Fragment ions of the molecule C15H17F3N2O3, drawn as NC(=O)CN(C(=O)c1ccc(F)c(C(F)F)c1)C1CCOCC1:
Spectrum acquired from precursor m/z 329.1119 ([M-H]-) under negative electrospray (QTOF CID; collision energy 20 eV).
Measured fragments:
{162.036 ... 17; 183.078 ... 21; 201.041 ... 10; 216.083 ... 5; 245.055 ... 6; 246.094 ... 38; 266.100 ... 17; 286.106 ... 56; 289.099 ... 100; 291.095 ... 3; 309.106 ... 34; 329.112 ... 13}
CCS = 182.1
